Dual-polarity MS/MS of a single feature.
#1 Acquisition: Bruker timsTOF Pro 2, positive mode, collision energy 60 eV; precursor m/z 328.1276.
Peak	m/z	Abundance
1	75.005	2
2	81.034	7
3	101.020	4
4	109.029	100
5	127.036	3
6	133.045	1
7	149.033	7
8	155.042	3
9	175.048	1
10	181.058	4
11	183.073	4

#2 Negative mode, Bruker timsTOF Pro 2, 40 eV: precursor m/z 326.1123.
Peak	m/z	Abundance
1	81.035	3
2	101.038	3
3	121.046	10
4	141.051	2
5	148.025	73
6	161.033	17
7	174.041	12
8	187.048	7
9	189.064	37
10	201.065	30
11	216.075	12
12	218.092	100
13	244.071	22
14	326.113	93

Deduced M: 327.1203 from 328.1276 as [M+H]+; 327.1196 from 326.1123 as [M-H]-.
1. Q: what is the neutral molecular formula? C15H16F3N3O2
2. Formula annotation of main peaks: from the [M+H]+ precursor, 183.073 C9H9F2N2+; 155.042 C7H5F2N2+; 149.033 C5H4F3N2+; 109.029 C6H5O2+; 81.034 C5H5O+
3. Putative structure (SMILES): Cc1ccoc1C(=O)N1CCCC(c2cc(C(F)(F)F)[nH]n2)C1
